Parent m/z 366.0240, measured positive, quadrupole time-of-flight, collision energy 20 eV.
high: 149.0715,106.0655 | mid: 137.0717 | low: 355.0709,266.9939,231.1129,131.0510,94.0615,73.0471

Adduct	[M+H]+
Formula	C15H13BrFN3O2
Smiles	NC(=O)Nc1ccc(CNC(=O)c2cc(F)ccc2Br)cc1
